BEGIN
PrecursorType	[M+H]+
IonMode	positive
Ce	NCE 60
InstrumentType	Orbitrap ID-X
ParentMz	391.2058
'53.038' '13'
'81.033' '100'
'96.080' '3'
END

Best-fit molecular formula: C21H30N2O3S. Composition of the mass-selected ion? C21H31N2O3S+. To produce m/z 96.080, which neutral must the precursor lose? C15H21NO3S. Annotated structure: Cc1cc(C)c(C)c(S(=O)(=O)NCC2CCN(Cc3ccco3)CC2)c1C.
